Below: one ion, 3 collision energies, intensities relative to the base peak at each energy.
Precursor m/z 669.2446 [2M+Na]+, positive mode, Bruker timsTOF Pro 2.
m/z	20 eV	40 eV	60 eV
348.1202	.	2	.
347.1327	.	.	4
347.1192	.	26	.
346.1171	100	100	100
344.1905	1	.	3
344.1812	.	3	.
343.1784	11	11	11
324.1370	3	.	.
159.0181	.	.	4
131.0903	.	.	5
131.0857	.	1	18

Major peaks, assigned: 346.1171 C18H17N3NaO3+, 131.0857 C10H11+. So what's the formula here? C18H17N3O3. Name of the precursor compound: N-{[5-(furan-2-yl)-1,2,4-oxadiazol-3-yl]methyl}-1,2,3,4-tetrahydronaphthalene-1-carboxamide. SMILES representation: O=C(NCc1noc(-c2ccco2)n1)C1CCCc2ccccc21.
